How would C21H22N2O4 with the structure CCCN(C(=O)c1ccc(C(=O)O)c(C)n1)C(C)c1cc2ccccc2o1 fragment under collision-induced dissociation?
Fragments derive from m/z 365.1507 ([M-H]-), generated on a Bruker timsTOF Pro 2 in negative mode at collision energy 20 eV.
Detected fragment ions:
strong, 30-100%: [321.1615 [C20H21N2O2-]]
medium, 5-30%: [177.1034 [C10H13N2O-] 280.1346 365.1505 [C21H21N2O4-]]
weak, 0-5%: [215.1193 [C13H15N2O-] 278.1061 [C17H14N2O2-]]
CCS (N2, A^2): 200.7
